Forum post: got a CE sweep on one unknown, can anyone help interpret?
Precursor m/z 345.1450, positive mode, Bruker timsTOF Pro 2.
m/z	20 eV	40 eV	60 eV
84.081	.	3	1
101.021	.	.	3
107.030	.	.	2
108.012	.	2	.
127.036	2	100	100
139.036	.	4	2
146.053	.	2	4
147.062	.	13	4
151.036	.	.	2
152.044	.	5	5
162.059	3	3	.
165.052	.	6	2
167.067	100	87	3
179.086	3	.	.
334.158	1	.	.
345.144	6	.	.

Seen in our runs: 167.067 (C10H9F2+) tops the low-energy scan, 127.036 (C7H5F2+) tops the high-energy scan.
Q: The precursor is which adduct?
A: [M+H]+
Q: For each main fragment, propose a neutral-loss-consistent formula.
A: 167.067 C10H9F2+; 127.036 C7H5F2+
Q: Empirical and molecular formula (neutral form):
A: C16H22F2N2O2S
Q: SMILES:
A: CS(=O)(=O)N1CCC(NC(c2cc(F)ccc2F)C2CC2)CC1
